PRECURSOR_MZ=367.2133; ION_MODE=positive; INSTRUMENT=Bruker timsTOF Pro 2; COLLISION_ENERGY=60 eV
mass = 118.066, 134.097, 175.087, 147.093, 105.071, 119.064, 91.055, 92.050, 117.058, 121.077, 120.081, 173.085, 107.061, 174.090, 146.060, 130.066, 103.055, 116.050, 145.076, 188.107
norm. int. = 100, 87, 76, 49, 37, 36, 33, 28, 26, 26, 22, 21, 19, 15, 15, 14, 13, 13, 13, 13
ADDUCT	[M+H]+
FORMULA	C21H26N4O2
SMILES	Cc1cc(CN(C)C)cc(NC(=O)C2CC(=O)N(C)C2c2cccnc2)c1
